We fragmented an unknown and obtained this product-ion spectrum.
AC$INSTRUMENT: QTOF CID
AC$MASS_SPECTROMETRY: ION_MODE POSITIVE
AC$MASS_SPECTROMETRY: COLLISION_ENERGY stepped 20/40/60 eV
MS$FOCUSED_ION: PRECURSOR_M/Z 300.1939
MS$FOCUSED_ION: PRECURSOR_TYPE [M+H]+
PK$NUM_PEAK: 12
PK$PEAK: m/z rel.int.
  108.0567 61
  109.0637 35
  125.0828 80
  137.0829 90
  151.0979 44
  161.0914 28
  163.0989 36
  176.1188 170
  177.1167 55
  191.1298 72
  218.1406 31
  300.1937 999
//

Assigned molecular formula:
C15H21N7
Structure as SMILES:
Cc1cc(N2CCCC(c3n[nH]c(C4CC4)n3)C2)nc(N)n1
Compound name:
4-[3-(5-cyclopropyl-1H-1,2,4-triazol-3-yl)piperidin-1-yl]-6-methylpyrimidin-2-amine
